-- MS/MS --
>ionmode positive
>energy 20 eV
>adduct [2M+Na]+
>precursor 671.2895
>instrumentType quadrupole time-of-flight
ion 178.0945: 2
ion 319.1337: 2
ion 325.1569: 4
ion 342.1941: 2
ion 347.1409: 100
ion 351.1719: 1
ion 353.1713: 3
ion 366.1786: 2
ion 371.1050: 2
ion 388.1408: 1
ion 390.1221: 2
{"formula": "C16H24N2O3S", "precursor_ion": "C32H48N4NaO6S2+", "smiles": "C1CC(CNC(=O)NCC(C)c2cccc(C)c2)S(=O)(=O)C1"}
